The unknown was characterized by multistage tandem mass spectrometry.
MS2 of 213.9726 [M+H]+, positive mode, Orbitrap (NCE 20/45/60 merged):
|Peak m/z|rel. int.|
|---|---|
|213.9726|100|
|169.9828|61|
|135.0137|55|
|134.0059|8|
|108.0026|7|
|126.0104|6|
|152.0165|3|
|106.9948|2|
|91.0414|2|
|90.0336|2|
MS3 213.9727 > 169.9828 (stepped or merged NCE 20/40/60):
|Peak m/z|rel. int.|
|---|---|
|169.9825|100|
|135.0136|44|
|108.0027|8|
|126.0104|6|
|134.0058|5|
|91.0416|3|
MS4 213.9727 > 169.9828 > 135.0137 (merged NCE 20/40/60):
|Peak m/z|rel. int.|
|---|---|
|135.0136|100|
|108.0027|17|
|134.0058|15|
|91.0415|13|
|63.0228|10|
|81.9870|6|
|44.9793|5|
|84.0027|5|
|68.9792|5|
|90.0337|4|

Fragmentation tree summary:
C8H5ClNO2S+ -(CO2)-> C7H5ClNS+ -(Cl)-> C7H5NS+
{"formula": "C8H4ClNO2S", "smiles": "O=C(O)c1sc2ncccc2c1Cl"}
